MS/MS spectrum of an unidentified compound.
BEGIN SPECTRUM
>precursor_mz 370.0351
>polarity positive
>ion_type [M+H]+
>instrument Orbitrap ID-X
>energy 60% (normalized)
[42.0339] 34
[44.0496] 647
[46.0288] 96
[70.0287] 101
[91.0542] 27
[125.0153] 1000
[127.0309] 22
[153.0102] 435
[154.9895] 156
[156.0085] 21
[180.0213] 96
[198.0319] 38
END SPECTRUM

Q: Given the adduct [M+H]+, what is the neutral mass? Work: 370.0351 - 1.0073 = 369.0278 Da.
Mass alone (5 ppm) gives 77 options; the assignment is C15H13Cl2N3O4, error -1.3 ppm, RDBE 10.
Peak-by-peak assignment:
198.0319 C9H9ClNO2+, loss of C6H5ClN2O2
180.0213 C9H7ClNO+, loss of C6H7ClN2O3
154.9895 C7H4ClO2+, loss of C8H10ClN3O2
153.0102 C8H6ClO+, loss of C7H8ClN3O3
125.0153 C7H6Cl+, loss of C8H8ClN3O4; chlorobenzyl
46.0288 CH4NO+, loss of C14H10Cl2N2O3
44.0496 C2H6N+, loss of C13H8Cl2N2O4
Everything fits NCCOc1ccc(Cl)cc1C(=O)Nc1ccc([N+](=O)[O-])cc1Cl, a C15H13Cl2N3O4 molecule.
